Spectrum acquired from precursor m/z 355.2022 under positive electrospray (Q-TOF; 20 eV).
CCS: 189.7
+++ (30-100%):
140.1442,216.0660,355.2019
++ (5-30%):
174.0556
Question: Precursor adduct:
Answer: [M+H]+
Question: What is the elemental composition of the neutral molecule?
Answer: C21H26N2O3
Question: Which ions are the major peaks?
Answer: 216.0660 C12H10NO3+; 174.0556 C10H8NO2+; 140.1442 C9H18N+
Question: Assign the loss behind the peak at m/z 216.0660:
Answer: C9H17N
Question: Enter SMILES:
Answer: Cc1ccc2c(c1)C(=O)N(CCC(=O)N1CCCC3CCCCC31)C2=O
